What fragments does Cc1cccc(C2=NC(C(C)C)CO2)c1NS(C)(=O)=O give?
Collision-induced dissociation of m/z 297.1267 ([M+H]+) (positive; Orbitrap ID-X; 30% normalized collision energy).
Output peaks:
(175.0867,100) <C10H11N2O+>,
(218.1416,65) <C13H18N2O+>,
(211.0538,17) <C9H11N2O2S+>,
(297.1271,15) <C14H21N2O3S+>,
(132.0682,14) <C8H8N2+>,
(69.0698,3) <C5H9+>,
(229.0645,2) <C9H13N2O3S+>,
(131.0606,2) <C8H7N2+>
